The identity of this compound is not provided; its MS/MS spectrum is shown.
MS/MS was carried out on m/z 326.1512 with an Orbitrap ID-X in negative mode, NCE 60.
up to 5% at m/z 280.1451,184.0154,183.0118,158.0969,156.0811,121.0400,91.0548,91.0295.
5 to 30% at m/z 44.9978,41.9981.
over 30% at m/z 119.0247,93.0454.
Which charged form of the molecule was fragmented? [M+HCOO]-. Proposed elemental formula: C17H19N3O. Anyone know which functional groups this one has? urea, benzene ring, pyridine, pyrrolidine. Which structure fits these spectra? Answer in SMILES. O=C(Nc1ccncc1)N1CCC(Cc2ccccc2)C1.
